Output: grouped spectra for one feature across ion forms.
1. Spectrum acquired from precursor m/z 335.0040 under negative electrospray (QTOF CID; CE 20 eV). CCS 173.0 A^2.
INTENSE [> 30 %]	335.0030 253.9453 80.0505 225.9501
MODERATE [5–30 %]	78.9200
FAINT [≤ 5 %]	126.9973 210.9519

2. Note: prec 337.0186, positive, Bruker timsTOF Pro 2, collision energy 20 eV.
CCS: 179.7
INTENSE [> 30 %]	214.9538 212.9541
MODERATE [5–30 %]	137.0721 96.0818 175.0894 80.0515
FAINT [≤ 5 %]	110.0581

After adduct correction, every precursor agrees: 336.0113 from 335.0040 as [M-H]-; 336.0113 from 337.0186 as [M+H]+.
{"formula": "C14H13BrN2O3", "fragments": "from the [M-H]- precursor, 253.9453 C9H5BrNO3-, 225.9501 C8H5BrNO2-, 80.0505 C5H6N-, 78.9200 Br-", "smiles": "N#CC1(C(=O)NCc2cc(Br)c3c(c2)OCO3)CCC1"}
